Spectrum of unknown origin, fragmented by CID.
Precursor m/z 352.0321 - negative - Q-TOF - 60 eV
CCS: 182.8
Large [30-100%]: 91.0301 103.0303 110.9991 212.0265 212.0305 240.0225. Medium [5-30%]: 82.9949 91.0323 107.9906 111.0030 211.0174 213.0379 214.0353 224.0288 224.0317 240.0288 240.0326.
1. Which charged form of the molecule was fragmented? [M-H]-
2. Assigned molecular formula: C18H12ClN3OS
3. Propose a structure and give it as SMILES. O=C(Nc1c(-c2cccs2)nc2ccccn12)c1ccc(Cl)cc1
4. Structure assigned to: 4-chloro-N-[2-(thiophen-2-yl)imidazo[1,2-a]pyridin-3-yl]benzamide
